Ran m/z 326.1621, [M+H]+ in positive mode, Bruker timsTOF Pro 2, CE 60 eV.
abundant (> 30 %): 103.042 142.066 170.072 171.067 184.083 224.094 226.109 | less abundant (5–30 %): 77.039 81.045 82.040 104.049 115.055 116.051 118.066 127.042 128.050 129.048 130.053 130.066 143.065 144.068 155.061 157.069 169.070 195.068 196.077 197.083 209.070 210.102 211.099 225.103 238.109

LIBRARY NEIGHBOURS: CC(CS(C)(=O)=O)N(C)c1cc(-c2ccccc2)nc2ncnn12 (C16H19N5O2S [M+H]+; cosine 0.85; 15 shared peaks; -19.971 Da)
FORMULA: C17H19N5O2
PRECURSOR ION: C17H20N5O2+
DIAGNOSTIC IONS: 77.039 = phenyl
RDBE: 11
GROUPS: ester; benzene ring; pyrimidine
SMILES: c1(-c2cc(N(C)C(C)C(=O)OCC)n3ncnc3n2)ccccc1
